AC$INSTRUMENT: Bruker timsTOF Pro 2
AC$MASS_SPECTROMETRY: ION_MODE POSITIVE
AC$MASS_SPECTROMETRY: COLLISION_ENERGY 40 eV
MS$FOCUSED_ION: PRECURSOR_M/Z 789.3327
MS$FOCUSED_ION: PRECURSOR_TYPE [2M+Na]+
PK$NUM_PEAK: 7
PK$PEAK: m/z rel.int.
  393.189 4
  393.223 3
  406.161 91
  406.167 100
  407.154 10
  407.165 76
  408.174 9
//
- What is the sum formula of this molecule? C22H25NO5
- What's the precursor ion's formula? C44H50N2NaO10+
- Give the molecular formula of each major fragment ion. 406.161 C22H25NNaO5+
